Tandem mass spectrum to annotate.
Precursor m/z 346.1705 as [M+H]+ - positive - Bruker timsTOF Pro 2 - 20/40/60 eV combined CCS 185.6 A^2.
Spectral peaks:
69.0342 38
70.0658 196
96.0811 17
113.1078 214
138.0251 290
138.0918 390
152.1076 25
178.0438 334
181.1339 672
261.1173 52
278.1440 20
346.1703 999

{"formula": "C17H23N5OS", "smiles": "C1CC(NC(=O)C2CC2)CCN1Cc1nc(-c2cnn(C)c2)cs1"}
